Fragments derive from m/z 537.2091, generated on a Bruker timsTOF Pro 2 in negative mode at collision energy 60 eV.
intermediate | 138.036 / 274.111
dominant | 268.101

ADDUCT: [2M-H]-
FORMULA: C13H19NO3S
GROUPS: carboxylic acid, tertiary amine, morpholine, thiophene
SMILES: CC1CN(CCCC(=O)O)CC(c2ccsc2)O1
